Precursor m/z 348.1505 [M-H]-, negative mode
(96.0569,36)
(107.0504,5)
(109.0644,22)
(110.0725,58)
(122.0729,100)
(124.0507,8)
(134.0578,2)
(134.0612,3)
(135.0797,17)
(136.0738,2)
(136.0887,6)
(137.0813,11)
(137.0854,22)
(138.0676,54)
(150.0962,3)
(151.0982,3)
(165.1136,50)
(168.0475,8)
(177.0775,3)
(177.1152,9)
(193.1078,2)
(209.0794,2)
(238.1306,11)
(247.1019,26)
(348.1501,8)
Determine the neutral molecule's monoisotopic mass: 349.1572
Formula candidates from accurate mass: C16H23N5O2S (+1.5 ppm), C13H27ClF3N3S (+3.3 ppm), C13H25Cl2N7 (+8.4 ppm); 52 CHNOPSFCl formulas within 10 ppm
Molecular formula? C16H23N5O2S
Precursor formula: C16H22N5O2S-
What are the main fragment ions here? 168.0475 C8H10NOS-; 165.1136 C8H13N4-; 137.0813 C6H9N4-; 124.0507 C5H6N3O-; 110.0725 C5H8N3-; 96.0569 C4H6N3-
Please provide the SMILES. CCc1n[nH]c(C2CN(CC(=O)NCCc3ccsc3)CCO2)n1
MS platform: Bruker timsTOF Pro 2
Collision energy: 40 eV
Collision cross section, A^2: 181.9
